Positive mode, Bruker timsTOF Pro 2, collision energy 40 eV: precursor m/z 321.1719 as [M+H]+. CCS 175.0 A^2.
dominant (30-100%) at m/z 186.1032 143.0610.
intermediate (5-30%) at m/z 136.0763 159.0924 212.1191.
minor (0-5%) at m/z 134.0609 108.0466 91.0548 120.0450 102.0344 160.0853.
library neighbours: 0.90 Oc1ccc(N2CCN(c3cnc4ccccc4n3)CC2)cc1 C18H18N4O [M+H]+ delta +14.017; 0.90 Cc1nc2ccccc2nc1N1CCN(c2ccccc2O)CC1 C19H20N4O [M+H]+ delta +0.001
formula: C19H20N4O
fragments: 212.1191 C13H14N3+, 186.1032 C11H12N3+, 159.0924 C10H11N2+, 143.0610 C9H7N2+, 136.0763 C8H10NO+, 134.0609 C8H8NO+
groups: phenol; aniline nitrogen; benzene ring; piperazine
smiles: Cc1nc2ccccc2nc1N1CCN(c2ccc(O)cc2)CC1
name: 4-[4-(3-methylquinoxalin-2-yl)piperazin-1-yl]phenol
